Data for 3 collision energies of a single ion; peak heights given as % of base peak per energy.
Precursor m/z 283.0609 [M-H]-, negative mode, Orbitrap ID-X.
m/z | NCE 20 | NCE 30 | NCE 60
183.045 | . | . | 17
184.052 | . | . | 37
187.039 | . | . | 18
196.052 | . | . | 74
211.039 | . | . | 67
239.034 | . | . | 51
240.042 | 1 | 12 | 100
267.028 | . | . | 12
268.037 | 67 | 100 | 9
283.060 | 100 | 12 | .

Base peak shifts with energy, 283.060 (C16H11O5-) first, then 240.042 (C14H8O4-) at the top of the ramp.
Formula: C16H12O5
Class: Phenylpropanoids and polyketides > Isoflavonoids > Isoflav-2-enes
Np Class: Shikimates and Phenylpropanoids; Isoflavonoids; Isoflavones
Smiles: COc1cc2c(=O)c(-c3ccc(O)cc3)coc2cc1O
Name: Glycitein
Reported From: Pueraria montana, Glycine max, Trifolium pratense
